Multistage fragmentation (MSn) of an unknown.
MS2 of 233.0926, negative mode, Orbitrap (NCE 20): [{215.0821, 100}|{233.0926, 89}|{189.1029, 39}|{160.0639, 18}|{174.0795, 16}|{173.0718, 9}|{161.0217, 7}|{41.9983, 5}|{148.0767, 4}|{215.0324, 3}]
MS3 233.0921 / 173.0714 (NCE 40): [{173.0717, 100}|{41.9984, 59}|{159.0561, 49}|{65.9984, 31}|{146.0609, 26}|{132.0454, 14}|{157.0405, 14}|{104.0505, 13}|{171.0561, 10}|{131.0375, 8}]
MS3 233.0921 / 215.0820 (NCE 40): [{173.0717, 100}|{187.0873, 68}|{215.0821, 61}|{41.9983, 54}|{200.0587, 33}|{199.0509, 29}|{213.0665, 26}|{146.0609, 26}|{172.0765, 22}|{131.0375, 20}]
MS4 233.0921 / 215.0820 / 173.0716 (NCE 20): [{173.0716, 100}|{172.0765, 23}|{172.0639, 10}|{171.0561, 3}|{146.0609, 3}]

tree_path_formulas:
C12H13N2O3-, minus C2H4O2 gives C10H9N2O-
C12H13N2O3-, minus H2O gives C12H11N2O2-, minus C2H2O gives C10H9N2O-
{"adduct": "[M-H]-", "formula": "C12H14N2O3", "smiles": "c1(CCC(=O)O)c(C)nc2onc(C)c2c1C"}
